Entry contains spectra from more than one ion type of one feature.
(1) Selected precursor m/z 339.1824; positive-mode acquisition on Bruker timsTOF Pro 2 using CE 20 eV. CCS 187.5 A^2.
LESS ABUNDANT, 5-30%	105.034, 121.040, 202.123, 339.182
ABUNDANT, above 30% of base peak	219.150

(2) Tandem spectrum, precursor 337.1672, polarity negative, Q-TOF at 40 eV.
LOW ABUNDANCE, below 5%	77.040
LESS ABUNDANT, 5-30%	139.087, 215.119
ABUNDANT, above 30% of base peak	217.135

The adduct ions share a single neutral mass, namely 338.1751 from 339.1824 as [M+H]+; 338.1745 from 337.1672 as [M-H]-.
1. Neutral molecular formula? C19H22N4O2
2. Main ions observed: from the [M+H]+ precursor, 219.150 C13H19N2O+; 202.123 C13H16NO+; 121.040 C6H5N2O+; 105.034 C7H5O+
3. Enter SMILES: O=C(NCC1CCCCN1C(=O)Nc1cccnc1)c1ccccc1
